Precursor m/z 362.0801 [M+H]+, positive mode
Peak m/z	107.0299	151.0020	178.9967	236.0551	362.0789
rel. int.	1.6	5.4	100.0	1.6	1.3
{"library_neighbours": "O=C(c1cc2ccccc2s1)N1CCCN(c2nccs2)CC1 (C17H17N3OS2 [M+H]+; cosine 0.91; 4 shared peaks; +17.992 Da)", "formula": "C17H16FN3OS2", "precursor_ion": "C17H17FN3OS2+", "smiles": "O=C(c1cc2cc(F)ccc2s1)N1CCCN(c2nccs2)CC1", "instrument": "Bruker timsTOF Pro 2", "collision_energy": "40 eV", "ccs": "177.4"}
